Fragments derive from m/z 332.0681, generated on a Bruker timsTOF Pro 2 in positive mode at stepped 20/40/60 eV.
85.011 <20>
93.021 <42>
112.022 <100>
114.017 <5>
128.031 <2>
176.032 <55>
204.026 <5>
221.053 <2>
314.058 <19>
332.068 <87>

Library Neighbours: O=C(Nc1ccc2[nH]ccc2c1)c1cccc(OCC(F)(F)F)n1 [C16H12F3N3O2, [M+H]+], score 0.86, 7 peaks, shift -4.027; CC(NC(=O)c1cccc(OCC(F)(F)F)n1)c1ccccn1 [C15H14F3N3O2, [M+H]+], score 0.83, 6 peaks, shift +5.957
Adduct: [M+H]+
Formula: C13H12F3N3O2S
Precursor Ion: C13H13F3N3O2S+
Fragments: 314.058 C13H11F3N3OS+; 204.026 C8H5F3NO2+; 176.032 C7H5F3NO+; 112.022 C5H6NS+; 93.021 C5H3NO+
Smiles: O=C(NCCc1cscn1)c1cccc(OCC(F)(F)F)n1
